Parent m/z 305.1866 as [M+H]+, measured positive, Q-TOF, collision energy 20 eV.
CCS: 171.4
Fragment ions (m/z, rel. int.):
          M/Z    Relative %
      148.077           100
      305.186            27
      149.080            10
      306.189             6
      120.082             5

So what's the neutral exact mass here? 304.1787
Which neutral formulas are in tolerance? C17H24N2O3 (+2.1 ppm), C15H26F2N2S (+2.8 ppm), C16H29ClO3 (-3.9 ppm), C17H24F4 (-6.9 ppm), C10H21FN8O2 (+7.1 ppm); 15 CHNOPSFCl formulas within 10 ppm
Which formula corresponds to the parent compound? C17H24N2O3
Which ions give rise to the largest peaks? 148.077 C9H10NO+, 120.082 C8H10N+
Hydrogen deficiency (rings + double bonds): 7
Q: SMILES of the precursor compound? CN(C)c1cccc(C(=O)N2CCOC(C3CCCO3)C2)c1
